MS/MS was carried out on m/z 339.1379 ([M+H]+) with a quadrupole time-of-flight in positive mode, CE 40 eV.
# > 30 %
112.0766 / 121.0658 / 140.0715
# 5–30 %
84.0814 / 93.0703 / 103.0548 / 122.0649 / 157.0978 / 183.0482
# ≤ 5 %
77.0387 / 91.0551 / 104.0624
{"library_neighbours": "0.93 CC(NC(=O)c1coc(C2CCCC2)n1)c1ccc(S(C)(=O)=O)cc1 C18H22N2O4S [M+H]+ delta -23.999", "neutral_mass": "338.1300", "formula": "C16H22N2O4S", "fragments": "183.0482 C9H11O2S+; 157.0978 C7H13N2O2+; 140.0715 C7H10NO2+; 112.0766 C6H10NO+; 104.0624 C8H8+; 103.0548 C8H7+; 84.0814 C5H10N+; 77.0387 C6H5+", "smiles": "CC(NC(=O)C1CCN(C)C(=O)C1)c1ccc(S(C)(=O)=O)cc1"}
